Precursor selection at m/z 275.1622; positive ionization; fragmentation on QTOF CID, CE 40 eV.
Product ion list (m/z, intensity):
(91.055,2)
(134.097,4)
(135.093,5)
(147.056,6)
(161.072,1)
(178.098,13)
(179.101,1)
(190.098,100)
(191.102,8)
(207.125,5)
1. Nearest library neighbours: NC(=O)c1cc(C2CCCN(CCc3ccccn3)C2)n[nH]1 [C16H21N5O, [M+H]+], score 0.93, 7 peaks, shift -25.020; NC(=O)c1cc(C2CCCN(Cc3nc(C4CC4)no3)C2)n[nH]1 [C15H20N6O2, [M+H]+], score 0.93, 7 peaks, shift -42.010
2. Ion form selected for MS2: [M+H]+
3. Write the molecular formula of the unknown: C13H18N6O
4. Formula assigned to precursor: C13H19N6O+
5. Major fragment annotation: 190.098 C10H12N3O+; 178.098 C9H12N3O+; 147.056 C8H7N2O+
6. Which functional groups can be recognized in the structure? amide; tertiary amine; piperidine; imidazole; pyrazole
7. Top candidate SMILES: NC(=O)c1cc(C2CCCN(Cc3ncc[nH]3)C2)n[nH]1
